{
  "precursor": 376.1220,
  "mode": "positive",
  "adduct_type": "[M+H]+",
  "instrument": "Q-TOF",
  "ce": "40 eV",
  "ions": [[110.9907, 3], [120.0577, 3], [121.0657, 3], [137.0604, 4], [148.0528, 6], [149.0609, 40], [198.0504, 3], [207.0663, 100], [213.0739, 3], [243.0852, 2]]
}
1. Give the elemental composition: C19H21NO5S
2. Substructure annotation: carboxylic acid, amide, benzene ring, morpholine, thiophene
3. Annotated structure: Cc1cc(C(=O)N2CCOC(c3ccsc3)C2)cc(C)c1OCC(=O)O
